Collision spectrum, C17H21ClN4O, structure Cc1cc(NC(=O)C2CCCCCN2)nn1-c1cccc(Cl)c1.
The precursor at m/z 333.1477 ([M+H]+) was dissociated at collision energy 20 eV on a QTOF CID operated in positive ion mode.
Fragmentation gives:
strong (>30%): 98.0970 208.0642 333.1479
medium (5-30%): 236.0591 315.1372
CCS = 181.4
